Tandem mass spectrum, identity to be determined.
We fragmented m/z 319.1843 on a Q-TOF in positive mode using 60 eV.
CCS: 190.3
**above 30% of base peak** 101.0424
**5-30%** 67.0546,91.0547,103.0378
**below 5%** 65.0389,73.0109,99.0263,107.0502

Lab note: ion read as [M+H]+, so M = 319.1843 - 1.0073 = 318.1770 Da.
Elemental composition C18H26N2OS (+1.4 ppm, RDBE 7), picked from 27 formulas within 10 ppm.
Identify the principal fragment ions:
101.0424 C5H9S+, loss of C13H18N2O
91.0547 C7H7+, loss of C11H20N2OS; benzyl/tropylium
73.0109 C3H5S+, loss of C15H22N2O
67.0546 C5H7+, loss of C13H20N2OS
Answer: C18H26N2OS, O=C(c1ccc(CNC2CCCSC2)cc1)N1CCCCC1
